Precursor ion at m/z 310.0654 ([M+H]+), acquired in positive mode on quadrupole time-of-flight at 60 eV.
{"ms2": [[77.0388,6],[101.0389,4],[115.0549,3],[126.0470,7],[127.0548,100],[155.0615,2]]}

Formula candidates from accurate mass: C8H15F3NO6P (-2.5 ppm), C16H11N3O2S (+3.0 ppm), C11H12ClN7S (+5.8 ppm), C17H12NO3P (+8.6 ppm); 63 CHNOPSFCl formulas within 10 ppm. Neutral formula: C16H11N3O2S. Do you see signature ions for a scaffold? 77.0388 = phenyl. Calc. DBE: 13. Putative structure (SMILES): N#Cc1cccnc1NS(=O)(=O)c1cccc2ccccc12.
